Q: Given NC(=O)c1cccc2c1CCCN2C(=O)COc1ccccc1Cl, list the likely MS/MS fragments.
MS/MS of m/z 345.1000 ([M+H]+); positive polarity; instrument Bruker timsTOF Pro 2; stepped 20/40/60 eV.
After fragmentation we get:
**DOMINANT, above 30% of base peak** 118.0655,174.0920,217.0980,345.1005
**INTERMEDIATE, 5-30%** 131.0734,132.0813,146.0608,175.0892
